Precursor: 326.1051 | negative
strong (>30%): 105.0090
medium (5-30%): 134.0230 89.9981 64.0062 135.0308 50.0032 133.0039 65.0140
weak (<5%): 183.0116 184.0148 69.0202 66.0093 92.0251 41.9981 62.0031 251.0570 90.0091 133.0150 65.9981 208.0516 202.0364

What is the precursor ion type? [M-H]-. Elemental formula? C16H14FN5O2. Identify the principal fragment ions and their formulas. 135.0308 C5H3N4O-; 134.0230 C5H2N4O-; 41.9981 CNO-. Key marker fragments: 41.9981 = cyanate. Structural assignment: O=C(c1[nH]nc2nc[nH]c(=O)c12)N(Cc1ccccc1F)C1CC1. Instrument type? Orbitrap ID-X. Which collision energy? 60% (normalized).
